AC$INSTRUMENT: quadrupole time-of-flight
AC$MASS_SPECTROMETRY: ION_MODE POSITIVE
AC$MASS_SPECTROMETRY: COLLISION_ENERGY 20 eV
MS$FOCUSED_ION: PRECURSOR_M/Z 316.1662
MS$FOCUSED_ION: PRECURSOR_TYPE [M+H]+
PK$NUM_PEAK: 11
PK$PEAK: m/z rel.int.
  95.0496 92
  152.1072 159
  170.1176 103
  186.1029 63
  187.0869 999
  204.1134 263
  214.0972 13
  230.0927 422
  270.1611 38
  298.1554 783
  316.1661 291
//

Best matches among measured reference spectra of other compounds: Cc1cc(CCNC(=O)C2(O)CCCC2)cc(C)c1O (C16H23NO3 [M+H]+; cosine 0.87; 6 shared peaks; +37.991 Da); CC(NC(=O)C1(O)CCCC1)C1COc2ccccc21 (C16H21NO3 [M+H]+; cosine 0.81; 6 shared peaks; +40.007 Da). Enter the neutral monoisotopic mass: 315.1583. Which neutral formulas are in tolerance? C12H24F3N3OS (-0.9 ppm), C17H21N3O3 (+2.0 ppm), C14H28ClF2NS (-3.1 ppm), C17H21F4N (-6.6 ppm), C15H20F3N3O (+9.8 ppm); 34 CHNOPSFCl formulas within 10 ppm. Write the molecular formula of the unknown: C17H21N3O3. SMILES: CC(Cn1ncc2ccccc2c1=O)NC(=O)C1(O)CCCC1.
